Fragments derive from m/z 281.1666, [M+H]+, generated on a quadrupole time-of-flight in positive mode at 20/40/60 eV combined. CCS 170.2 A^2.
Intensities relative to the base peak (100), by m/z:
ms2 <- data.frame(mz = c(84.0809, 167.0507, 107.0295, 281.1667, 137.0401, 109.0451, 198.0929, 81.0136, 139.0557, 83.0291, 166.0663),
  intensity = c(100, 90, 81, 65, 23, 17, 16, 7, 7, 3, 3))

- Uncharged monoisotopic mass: 280.1587
- Precursor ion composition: C15H22FN2O2+
- Which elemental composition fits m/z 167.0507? C9H8FO2+
- What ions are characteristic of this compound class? 109.0451 = fluorobenzyl, 84.0809 = tetrahydropyridinium (piperidine type)
- Elemental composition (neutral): C15H21FN2O2
- rdbe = 6
- Substructure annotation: amide; methoxy; secondary amine; benzene ring; piperidine; aryl fluoride
- What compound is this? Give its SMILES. COCc1cc(C(=O)N(C)C2CCNCC2)ccc1F
